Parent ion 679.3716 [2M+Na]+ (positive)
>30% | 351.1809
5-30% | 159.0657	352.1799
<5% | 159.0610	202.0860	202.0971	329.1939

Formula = C18H24N4O2
Precursor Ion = C36H48N8NaO4+
Groups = amide, benzene ring
Smiles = Cc1ccc(C(C)C)cc1OCC(=O)N1CCn2c(C)nnc2C1
Instrument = Bruker timsTOF Pro 2
Collision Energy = 60 eV
Ccs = 259.7
